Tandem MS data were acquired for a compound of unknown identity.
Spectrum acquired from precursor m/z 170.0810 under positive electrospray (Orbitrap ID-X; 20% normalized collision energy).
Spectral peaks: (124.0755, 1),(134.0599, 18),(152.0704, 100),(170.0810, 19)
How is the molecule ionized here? [M+H]+
Formula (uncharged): C8H11NO3
Pathway/superclass/class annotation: Alkaloids > Nicotinic acid alkaloids
Annotation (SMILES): Cc1ncc(CO)c(CO)c1O
Name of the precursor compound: pyridoxine
Where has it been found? Homo sapiens, Escherichia coli
